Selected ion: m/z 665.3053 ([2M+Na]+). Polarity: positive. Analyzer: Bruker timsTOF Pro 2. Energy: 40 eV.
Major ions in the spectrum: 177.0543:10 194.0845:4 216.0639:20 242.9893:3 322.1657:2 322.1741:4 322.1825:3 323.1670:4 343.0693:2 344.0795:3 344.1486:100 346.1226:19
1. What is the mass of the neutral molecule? 321.1576
2. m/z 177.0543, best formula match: C10H9O3+
3. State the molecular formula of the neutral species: C17H23NO5
4. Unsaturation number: 7
5. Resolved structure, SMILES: CC(CC(=O)O)(NC(=O)c1ccc2c(c1)OCCCO2)C(C)C
6. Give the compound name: 3-[(3,4-dihydro-2H-1,5-benzodioxepin-7-yl)formamido]-3,4-dimethylpentanoic acid
